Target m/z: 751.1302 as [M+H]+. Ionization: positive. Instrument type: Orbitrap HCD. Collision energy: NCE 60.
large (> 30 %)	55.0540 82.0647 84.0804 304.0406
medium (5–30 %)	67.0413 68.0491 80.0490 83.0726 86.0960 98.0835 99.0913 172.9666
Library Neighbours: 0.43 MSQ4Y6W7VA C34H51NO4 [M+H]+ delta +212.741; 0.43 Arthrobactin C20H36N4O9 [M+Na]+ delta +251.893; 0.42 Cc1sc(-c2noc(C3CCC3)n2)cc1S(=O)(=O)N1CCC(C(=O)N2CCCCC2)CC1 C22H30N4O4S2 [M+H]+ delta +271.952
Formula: C33H31Cl2F3N6O3S2
Name: CB1-IN-1
Smiles: O=C(NN1CCCCC1)c1nn(-c2ccc(Cl)cc2Cl)c(-c2ccc(C#Cc3ccc(C(F)(F)F)cc3)s2)c1CNS(=O)(=O)N1CCCC1
